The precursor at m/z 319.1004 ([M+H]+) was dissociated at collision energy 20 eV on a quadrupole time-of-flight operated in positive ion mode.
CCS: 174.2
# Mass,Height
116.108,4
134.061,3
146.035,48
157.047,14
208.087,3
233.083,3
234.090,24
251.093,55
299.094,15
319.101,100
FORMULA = C15H12F2N4O2
SMILES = O=C(NCc1cccc(OC(F)F)c1)c1cnn2ncccc12
